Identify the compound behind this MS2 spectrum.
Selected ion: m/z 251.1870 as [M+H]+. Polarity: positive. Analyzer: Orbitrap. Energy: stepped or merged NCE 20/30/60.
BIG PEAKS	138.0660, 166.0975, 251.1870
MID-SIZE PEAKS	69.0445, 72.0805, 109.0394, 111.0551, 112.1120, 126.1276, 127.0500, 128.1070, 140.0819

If [M+H]+ is correct, the neutral compound is 251.1870 - 1.0073 = 250.1797 Da.
2 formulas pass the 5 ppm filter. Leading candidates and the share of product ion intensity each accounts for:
C13H22N4O +1.4 ppm, 92%
C10H23FN4O2 -3.1 ppm, 19%
Top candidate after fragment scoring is C13H22N4O at +1.4 ppm with RDBE 5.
How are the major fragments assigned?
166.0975 C8H12N3O+, loss of C5H11N
138.0660 C6H8N3O+, loss of C7H15N
109.0394 C5H5N2O+, loss of C8H18N2
72.0805 C4H10N+, loss of C9H13N3O
69.0445 C3H5N2+, loss of C10H18N2O
Substructures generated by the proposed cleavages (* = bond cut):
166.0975 *C(=O)Nc1c(C)nn(CC)c1C
138.0660 *C(=O)Nc1c(C)nn(*)c1C
109.0394 *CN(C(=O)N*)C1CC1
72.0805 *CN(*)C1CC1
Assigned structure CCN(C(=O)Nc1c(C)nn(CC)c1C)C1CC1; molecular formula C13H22N4O.
